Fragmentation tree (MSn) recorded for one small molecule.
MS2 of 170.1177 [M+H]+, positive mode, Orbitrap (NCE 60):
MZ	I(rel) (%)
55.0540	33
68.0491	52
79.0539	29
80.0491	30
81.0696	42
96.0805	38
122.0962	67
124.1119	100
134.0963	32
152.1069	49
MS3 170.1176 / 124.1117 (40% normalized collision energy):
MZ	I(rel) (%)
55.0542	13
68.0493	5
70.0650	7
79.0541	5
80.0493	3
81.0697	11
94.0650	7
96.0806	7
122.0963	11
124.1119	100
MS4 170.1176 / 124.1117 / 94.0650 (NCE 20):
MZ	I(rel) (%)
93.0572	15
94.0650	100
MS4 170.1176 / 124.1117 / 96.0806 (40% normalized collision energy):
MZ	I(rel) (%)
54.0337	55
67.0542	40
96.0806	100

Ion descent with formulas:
C9H16NO2+, minus CH2O2 gives C8H14N+, minus C2H6 gives C6H8N+
C9H16NO2+, minus CH2O2 gives C8H14N+, minus C2H4 gives C6H10N+
1. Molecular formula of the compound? C9H15NO2
2. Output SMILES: O=C(O)C1CC2CCCCN2C1
